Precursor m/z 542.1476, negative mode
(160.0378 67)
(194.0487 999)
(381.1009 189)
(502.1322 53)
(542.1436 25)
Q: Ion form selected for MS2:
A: [M-H]-
Q: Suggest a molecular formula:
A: C26H24F3N5O3S
Q: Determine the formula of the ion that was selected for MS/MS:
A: C26H23F3N5O3S-
Q: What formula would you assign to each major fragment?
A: 160.0378 C7H5F3N-
Q: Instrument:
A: Orbitrap ID-X
Q: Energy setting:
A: NCE 20%
